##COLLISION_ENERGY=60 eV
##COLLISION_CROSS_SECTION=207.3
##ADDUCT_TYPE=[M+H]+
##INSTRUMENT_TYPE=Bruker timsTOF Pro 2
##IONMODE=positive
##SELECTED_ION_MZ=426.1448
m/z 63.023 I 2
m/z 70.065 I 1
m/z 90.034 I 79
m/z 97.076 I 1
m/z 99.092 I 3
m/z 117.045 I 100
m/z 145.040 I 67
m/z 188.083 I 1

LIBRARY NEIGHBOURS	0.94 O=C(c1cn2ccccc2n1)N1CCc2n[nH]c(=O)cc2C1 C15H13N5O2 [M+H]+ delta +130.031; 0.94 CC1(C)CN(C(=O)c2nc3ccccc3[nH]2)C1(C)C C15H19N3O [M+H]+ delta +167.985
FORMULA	C20H20ClN7O2
SMILES	O=C(CN1CCN(C(=O)c2cccc(-n3cnnn3)c2)CC1)Nc1ccccc1Cl
